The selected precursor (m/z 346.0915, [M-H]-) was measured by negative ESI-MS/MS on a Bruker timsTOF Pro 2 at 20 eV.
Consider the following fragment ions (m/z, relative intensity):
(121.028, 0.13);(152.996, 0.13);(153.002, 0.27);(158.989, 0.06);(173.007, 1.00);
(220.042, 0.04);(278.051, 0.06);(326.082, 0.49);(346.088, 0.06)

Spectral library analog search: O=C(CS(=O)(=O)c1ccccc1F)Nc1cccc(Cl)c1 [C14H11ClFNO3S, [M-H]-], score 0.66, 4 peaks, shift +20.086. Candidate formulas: C18H18FNO3S (-1.1 ppm), C10H22NO10P (+1.9 ppm), C11H23Cl2N3O5 (-7.8 ppm); 85 CHNOPSFCl formulas within 10 ppm. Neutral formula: C18H18FNO3S. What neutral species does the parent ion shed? FH (hydrogen fluoride) to 326.082. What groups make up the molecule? amide; sulfone; benzene ring; aryl fluoride. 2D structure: C(C(=O)NC(c1ccccc1)C1CC1)S(=O)(=O)c1ccccc1F. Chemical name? N-[cyclopropyl(phenyl)methyl]-2-(2-fluorobenzenesulfonyl)acetamide.
